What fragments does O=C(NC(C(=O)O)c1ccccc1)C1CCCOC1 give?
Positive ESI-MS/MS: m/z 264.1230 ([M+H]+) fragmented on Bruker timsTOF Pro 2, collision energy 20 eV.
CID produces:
79.0546/21, 85.0651/391, 106.0656/786, 107.0497/28, 113.0601/377
130.0872/44, 135.0446/513, 152.0712/999, 218.1187/474, 264.1240/205
